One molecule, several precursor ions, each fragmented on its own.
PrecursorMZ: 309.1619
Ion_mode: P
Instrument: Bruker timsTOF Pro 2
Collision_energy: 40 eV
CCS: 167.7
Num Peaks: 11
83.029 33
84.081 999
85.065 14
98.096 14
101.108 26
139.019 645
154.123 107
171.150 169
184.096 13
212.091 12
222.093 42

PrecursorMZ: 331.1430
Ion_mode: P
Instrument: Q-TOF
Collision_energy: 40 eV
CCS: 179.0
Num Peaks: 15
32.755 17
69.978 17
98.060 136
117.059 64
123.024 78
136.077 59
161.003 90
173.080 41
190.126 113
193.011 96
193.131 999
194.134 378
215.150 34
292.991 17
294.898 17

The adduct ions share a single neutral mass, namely 308.1546 from 309.1619 as [M+H]+; 308.1538 from 331.1430 as [M+Na]+.
1. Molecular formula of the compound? C16H21FN2O3
2. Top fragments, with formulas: from the [M+H]+ precursor, 222.093 C12H13FNO2+, 171.150 C9H19N2O+, 154.123 C9H16NO+, 139.019 C7H4FO2+, 84.081 C5H10N+
3. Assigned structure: CC(C)C(=O)NC1CCCN(C(=O)c2c(O)cccc2F)C1
